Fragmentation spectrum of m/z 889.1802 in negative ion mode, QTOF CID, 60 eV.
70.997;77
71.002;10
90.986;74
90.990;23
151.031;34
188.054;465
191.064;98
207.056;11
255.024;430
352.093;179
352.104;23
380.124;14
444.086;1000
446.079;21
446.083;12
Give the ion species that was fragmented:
[2M-H]-
Neutral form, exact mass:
445.0930
Molecular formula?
C21H20FN3O3S2
What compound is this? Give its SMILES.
Cc1nc(Cc2ccccc2)sc1C(=O)Nc1ccc(F)c(N2CCCS2(=O)=O)c1
Compound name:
2-benzyl-N-[3-(1,1-dioxo-1lambda6,2-thiazolidin-2-yl)-4-fluorophenyl]-4-methyl-1,3-thiazole-5-carboxamide
